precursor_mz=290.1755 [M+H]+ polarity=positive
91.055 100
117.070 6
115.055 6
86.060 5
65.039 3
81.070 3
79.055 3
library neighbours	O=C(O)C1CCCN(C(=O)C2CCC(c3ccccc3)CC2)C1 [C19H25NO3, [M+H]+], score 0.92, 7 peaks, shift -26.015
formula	C17H23NO3
diagnostic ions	91.055 = benzyl/tropylium
name	4-[(4-phenylcyclohexyl)formamido]butanoic acid
smiles	O=C(O)CCCNC(=O)C1CCC(c2ccccc2)CC1
instrument	Bruker timsTOF Pro 2
collision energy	60 eV
ccs	176.2
